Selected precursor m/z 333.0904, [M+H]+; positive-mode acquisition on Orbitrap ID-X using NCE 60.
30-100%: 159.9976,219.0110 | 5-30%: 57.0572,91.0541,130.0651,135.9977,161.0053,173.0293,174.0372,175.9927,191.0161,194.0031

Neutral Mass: 332.0831
Candidate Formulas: C16H16N2O4S (+0.1 ppm), C14H10F2N6O2 (-0.6 ppm), C17H9FN6O (+2.8 ppm), C9H13FN8O3S (+4.8 ppm), C13H14F6O3 (-4.8 ppm); 47 CHNOPSFCl formulas within 5 ppm
Formula: C16H16N2O4S
Fragments: 219.0110 C11H7O3S+, 191.0161 C10H7O2S+, 175.9927 C9H4O2S+, 174.0372 C10H8NS+, 173.0293 C10H7NS+, 161.0053 C9H5OS+, 159.9976 C9H4OS+, 57.0572 C3H7N+
Smiles: COC(=O)c1cccc2sc(C(=O)N3CC(=O)NC(C)C3)cc12
